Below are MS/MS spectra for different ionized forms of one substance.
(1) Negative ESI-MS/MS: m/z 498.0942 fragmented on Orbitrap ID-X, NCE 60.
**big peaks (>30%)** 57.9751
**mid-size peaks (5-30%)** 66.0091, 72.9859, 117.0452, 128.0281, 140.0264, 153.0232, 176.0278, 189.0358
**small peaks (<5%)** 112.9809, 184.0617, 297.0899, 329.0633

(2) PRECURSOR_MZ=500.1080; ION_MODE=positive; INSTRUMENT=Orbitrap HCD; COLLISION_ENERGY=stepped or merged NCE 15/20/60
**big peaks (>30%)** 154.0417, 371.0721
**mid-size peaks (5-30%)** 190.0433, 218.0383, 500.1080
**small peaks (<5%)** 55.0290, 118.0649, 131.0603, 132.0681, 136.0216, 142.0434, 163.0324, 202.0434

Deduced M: 499.1015 from 498.0942 as [M-H]-; 499.1007 from 500.1080 as [M+H]+.
{"formula": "C22H22ClN7OS2", "fragments": "from the [M+H]+ precursor, 371.0721 C18H16ClN4OS+; 218.0383 C10H8N3OS+; 202.0434 C10H8N3S+; 190.0433 C9H8N3S+; 154.0417 C8H9ClN+", "smiles": "n1(-c2ccccc2)c(CNc2ccc(C)c(Cl)c2)nnc1SCC(=O)Nc1nnc(CC)s1"}
